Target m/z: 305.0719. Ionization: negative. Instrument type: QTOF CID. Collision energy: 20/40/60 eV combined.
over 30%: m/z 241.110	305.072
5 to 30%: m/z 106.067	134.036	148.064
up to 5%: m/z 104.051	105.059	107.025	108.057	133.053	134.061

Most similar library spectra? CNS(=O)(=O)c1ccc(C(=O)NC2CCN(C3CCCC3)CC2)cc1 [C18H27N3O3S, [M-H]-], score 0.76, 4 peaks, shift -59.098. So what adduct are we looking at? [M-H]-. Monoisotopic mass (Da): 306.0787. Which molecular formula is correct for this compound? C13H14N4O3S. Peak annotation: 134.036 C6H4N3O-, 106.067 C7H8N-. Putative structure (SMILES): CNS(=O)(=O)c1ccc(C(=O)NCc2ncccn2)cc1.
